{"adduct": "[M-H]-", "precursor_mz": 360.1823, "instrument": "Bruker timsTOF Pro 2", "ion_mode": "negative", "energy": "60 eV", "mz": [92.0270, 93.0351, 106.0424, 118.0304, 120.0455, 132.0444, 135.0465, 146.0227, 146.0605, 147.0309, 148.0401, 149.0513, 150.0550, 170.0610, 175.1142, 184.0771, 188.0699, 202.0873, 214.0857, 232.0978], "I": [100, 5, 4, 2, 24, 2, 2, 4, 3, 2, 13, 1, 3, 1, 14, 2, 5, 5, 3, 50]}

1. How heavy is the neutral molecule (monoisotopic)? 361.1889
2. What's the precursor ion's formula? C20H26NO5-
3. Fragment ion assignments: 232.0978 C13H14NO3-, 175.1142 C12H15O-, 148.0401 C8H6NO2-, 120.0455 C7H6NO-, 92.0270 C6H4O-
4. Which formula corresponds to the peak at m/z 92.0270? C6H4O-
5. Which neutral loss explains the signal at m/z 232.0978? C7H12O2
6. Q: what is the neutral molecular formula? C20H27NO5
7. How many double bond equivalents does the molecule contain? 8
8. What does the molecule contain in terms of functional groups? carboxylic acid; amide; benzene ring
9. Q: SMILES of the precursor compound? O=C(O)CN(C(=O)c1cccc(OC2CCCCC2)c1)C1CCOCC1
